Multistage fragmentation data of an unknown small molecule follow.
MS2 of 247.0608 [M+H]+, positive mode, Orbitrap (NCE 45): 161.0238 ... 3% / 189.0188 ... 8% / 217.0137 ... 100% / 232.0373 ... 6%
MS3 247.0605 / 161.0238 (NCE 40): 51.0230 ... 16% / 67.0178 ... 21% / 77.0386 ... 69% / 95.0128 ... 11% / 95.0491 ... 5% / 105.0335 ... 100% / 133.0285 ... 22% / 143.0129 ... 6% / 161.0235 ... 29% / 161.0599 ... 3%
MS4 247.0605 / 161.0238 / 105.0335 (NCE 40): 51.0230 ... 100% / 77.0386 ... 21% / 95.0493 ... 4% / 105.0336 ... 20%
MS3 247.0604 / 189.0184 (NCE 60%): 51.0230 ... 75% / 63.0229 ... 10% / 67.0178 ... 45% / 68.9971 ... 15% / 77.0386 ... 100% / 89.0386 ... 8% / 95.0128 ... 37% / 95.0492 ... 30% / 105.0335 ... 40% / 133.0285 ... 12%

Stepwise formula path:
C13H11O5+, minus C3H6O gives C10H5O4+
FORMULA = C13H10O5
CLASS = Furanocoumarins
NP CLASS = Shikimates and Phenylpropanoids; Coumarins; Furocoumarins
SMILES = COc1c2ccoc2c(OC)c2oc(=O)ccc12
NAME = Isopimpinellin
